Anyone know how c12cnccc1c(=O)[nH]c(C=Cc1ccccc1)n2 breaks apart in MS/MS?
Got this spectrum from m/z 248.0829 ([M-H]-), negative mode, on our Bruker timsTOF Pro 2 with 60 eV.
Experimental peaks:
masses = [65.0135, 101.0388, 103.0293, 116.0261, 116.0517, 118.0420, 128.0508, 146.0361, 170.0369, 218.0722, 246.0684, 248.0842];
heights = [9, 23, 14, 23, 8, 9, 100, 47, 28, 29, 32, 9];
ion = ["", "C8H5-", "", "C6H2N3-", "", "C6H4N3-", "", "C7H4N3O-", "C9H4N3O-", "", "", "C15H10N3O-"]
